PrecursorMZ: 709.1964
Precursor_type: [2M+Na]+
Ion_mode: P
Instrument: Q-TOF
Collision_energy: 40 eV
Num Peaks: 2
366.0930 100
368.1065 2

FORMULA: C16H16F3NO4
SMILES: O=C(O)C1CN(C(=O)C2(c3cccc(C(F)(F)F)c3)CC2)CCO1
NAME: 4-{1-[3-(trifluoromethyl)phenyl]cyclopropanecarbonyl}morpholine-2-carboxylic acid
